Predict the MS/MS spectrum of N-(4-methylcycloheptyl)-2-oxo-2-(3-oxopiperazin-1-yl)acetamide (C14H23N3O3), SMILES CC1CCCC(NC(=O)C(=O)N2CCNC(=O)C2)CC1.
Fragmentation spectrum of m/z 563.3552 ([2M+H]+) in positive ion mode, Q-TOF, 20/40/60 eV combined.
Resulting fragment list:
mz:99.0554 int:0.05
mz:111.1172 int:0.03
mz:115.0511 int:0.15
mz:127.0505 int:0.02
mz:144.0774 int:0.39
mz:172.0723 int:0.53
mz:254.1877 int:0.04
mz:282.1821 int:1.00
CCS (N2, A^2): 231.1
